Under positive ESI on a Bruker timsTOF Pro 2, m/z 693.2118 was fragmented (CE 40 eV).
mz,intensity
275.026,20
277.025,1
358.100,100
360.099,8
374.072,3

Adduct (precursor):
[2M+Na]+
Neutral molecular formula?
C16H18FN3O2S
